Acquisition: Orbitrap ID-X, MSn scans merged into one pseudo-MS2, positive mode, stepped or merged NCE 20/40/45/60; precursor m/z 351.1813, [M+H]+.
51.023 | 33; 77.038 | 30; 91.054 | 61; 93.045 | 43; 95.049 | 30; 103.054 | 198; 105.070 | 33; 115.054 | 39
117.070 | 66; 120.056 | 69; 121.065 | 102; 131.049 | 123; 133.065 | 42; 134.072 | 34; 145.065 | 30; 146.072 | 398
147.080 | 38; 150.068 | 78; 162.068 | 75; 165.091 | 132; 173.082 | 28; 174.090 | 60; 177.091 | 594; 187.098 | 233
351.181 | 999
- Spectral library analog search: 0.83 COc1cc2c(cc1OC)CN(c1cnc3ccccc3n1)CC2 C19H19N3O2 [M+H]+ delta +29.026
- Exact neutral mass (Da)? 350.1743
- Which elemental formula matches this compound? C20H22N4O2
- Do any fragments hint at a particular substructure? 121.065 = methoxybenzyl, 91.054 = benzyl/tropylium
- Inferred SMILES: COc1cc2c(cc1OC)CN(c1nccn3nc(C4CC4)cc13)CC2
